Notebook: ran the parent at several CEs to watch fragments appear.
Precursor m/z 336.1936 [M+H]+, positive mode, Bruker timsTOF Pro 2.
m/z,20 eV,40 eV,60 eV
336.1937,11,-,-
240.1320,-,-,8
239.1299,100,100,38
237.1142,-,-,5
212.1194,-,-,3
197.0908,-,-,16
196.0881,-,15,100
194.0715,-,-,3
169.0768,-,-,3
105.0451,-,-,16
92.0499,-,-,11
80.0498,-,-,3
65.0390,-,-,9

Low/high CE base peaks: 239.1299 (C14H15N4+) / 196.0881 (C12H10N3+).
Deduce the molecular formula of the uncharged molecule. C18H21N7. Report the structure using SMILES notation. CCc1nncn1CCNc1nc(-c2cccnc2)nc2c1CCC2.
